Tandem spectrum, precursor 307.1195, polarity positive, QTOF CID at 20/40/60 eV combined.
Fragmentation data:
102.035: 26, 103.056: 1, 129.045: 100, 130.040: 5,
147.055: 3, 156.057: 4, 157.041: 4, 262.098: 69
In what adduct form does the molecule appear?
[M+H]+
Computed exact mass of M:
306.1117
Parent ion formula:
C17H15N4O2+
Exercise: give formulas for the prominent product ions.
262.098 C16H12N3O+, 129.045 C8H5N2+, 102.035 C7H4N+
What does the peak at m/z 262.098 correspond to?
C16H12N3O+
Precursor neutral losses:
CH3NO (formamide (or NH3 + CO)) to 262.098
Based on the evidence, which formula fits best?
C17H14N4O2
Equivalents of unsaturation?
13
Detected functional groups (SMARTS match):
amide, benzene ring
Structure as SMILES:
NC(=O)C(NC(=O)c1cnc2ccccc2n1)c1ccccc1
